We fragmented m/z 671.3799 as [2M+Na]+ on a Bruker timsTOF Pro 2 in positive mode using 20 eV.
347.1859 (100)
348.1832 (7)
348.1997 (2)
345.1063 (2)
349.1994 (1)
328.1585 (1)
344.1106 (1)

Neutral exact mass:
324.1950
Based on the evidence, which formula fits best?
C19H24N4O
Calculate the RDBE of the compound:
10
